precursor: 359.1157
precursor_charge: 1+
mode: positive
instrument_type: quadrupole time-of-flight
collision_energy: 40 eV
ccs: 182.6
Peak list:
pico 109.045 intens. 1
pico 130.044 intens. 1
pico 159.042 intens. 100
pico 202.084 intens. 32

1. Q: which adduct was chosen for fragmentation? [M+H]+
2. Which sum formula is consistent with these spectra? C15H17F3N4OS
3. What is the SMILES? CCc1nnc(NC(=O)CN(C)Cc2ccc(C(F)(F)F)cc2)s1
4. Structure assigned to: N-(5-ethyl-1,3,4-thiadiazol-2-yl)-2-[methyl({[4-(trifluoromethyl)phenyl]methyl})amino]acetamide
